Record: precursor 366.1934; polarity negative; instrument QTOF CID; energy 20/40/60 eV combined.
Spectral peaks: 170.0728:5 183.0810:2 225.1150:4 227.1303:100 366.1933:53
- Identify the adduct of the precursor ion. [M-H]-
- Empirical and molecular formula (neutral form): C20H25N5O2
- Elucidated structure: O=C1CCC(CCC(=O)N2CCC(c3nc(-c4ccccc4)n[nH]3)CC2)N1
